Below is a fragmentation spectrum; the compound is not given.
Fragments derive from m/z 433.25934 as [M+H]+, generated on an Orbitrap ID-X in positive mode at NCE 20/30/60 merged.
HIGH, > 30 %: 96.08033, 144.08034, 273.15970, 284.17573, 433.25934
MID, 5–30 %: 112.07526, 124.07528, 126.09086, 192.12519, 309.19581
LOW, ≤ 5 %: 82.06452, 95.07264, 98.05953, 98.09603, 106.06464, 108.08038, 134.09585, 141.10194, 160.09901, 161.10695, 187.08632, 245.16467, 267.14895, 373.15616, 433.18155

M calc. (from [M+H]+): 433.25934 - 1.0073 = 432.2521 Da
Within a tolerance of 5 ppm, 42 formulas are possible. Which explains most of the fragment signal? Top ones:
C26H32N4O2 -1.1 ppm, 99%
C17H34FN8O2P -1.3 ppm, 99%
C18H34ClFN8O -1.7 ppm, 86%
C19H29FN10O +2.5 ppm, 82%
C23H33FN4O3 -3.7 ppm, 99%
Result: C26H32N4O2 (-1.1 ppm, RDBE 13). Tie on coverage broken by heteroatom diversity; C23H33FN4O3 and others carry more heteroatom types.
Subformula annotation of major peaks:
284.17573 C17H22N3O+, loss of C9H11NO
273.15970 C16H21N2O2+, loss of C10H12N2
192.12519 C11H16N2O+, loss of C15H17N2O
144.08034 C10H10N+, loss of C16H23N3O2
126.09086 C7H12NO+, loss of C19H21N3O
124.07528 C7H10NO+, loss of C19H23N3O
112.07526 C6H10NO+, loss of C20H23N3O
98.05953 C5H8NO+, loss of C21H25N3O
96.08033 C6H10N+, loss of C20H23N3O2
Fragmentation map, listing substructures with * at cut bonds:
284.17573 *CN1CCC(C(=O)NCCc2c[nH]c3ccccc23)CC1
273.15970 *C(=O)C1CCN(CC(=O)Nc2cc(C)cc(C)c2)CC1
144.08034 *CCc1c[nH]c2ccccc12
112.07526 *C(=O)C1CCN(*)CC1
Everything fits Cc1cc(C)cc(NC(=O)CN2CCC(C(=O)NCCc3c[nH]c4ccccc34)CC2)c1, a C26H32N4O2 molecule.
